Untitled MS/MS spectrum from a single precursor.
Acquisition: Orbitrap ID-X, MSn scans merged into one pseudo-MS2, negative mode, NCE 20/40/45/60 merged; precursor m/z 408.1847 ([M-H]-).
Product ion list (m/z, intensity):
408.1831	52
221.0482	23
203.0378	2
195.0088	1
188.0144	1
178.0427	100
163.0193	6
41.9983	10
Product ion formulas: 221.0482 C11H10ClN2O-; 178.0427 C10H9ClN-; 41.9983 CNO-. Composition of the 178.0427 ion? C10H9ClN-. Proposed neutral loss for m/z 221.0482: C13H17N. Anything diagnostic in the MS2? 41.9983 = cyanate. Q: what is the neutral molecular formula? C24H28ClN3O. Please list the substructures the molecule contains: amide; aniline nitrogen; benzene ring; indole; piperidine; aryl chloride. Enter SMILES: CCc1c(C(=O)NCCc2ccc(N3CCCCC3)cc2)[nH]c2ccc(Cl)cc12.
